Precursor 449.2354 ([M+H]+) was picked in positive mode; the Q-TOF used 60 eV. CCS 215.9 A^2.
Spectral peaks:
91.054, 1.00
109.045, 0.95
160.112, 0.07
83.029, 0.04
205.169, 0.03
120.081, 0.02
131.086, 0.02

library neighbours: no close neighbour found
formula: C26H29FN4O2
fragments: 160.112 C11H14N+, 109.045 C7H6F+, 91.054 C7H7+
diagnostic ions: 109.045 = fluorobenzyl; 91.054 = benzyl/tropylium
smiles: CCN(C(=O)Nc1cccn(Cc2ccc(F)cc2)c1=O)C1CCN(Cc2ccccc2)C1
name: 3-(1-benzylpyrrolidin-3-yl)-3-ethyl-1-{1-[(4-fluorophenyl)methyl]-2-oxo-1,2-dihydropyridin-3-yl}urea
